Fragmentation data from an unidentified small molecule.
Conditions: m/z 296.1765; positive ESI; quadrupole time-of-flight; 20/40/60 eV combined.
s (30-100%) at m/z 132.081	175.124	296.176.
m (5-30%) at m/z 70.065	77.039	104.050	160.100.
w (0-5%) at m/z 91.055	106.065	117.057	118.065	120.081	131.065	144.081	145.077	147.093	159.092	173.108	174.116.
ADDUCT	[M+H]+
FORMULA	C18H21N3O
SMILES	O=C(CN1CCN(c2ccccc2)CC1)Nc1ccccc1
